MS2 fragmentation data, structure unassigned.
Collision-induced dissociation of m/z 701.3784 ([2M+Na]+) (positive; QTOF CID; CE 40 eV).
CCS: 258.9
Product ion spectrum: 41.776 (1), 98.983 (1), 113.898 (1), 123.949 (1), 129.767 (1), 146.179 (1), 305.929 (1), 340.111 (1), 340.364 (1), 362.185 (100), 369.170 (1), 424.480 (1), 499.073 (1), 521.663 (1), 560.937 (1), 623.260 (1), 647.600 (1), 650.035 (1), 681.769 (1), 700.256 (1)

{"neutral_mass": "339.1947", "precursor_ion": "C40H50N6NaO4+", "fragments": "362.185 C20H25N3NaO2+", "formula": "C20H25N3O2", "smiles": "O=C(NC1CCN(c2nc3ccccc3cc2CO)CC1)C1CCC1"}
